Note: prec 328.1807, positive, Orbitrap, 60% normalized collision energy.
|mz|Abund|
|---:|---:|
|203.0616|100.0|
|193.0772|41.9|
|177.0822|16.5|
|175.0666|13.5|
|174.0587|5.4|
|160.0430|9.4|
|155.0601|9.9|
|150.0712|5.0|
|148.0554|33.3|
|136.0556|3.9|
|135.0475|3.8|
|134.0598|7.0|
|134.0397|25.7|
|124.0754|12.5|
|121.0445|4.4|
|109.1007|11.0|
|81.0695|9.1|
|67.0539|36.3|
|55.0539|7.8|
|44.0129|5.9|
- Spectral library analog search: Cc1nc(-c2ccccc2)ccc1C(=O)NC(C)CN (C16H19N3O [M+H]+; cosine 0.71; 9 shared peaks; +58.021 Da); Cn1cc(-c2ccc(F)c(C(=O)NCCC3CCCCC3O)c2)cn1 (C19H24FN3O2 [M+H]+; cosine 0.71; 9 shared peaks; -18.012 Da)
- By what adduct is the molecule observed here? [M+H-H2O]+
- Give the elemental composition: C19H24FN3O2
- Give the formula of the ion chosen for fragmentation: C19H23FN3O+
- Major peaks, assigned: 203.0616 C11H8FN2O+; 177.0822 C10H10FN2+; 175.0666 C10H8FN2+; 148.0554 C9H7FN+; 134.0397 C8H5FN+; 124.0754 C7H10NO+; 109.1007 C8H13+; 67.0539 C5H7+
- Structural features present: amide, alcohol, benzene ring, pyrazole, aryl fluoride
- Canonical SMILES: Cn1cc(-c2ccc(F)c(C(=O)NCC3(C)CCCCC3O)c2)cn1
